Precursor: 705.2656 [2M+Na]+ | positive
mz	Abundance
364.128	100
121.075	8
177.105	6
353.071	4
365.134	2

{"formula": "C18H19N3O4", "fragments": "121.075 C7H9N2+", "smiles": "COC1CC(c2nc(C)no2)N(C(=O)C2=Cc3ccccc3OC2)C1", "instrument": "Bruker timsTOF Pro 2", "collision_energy": "60 eV", "ccs": "252.5"}
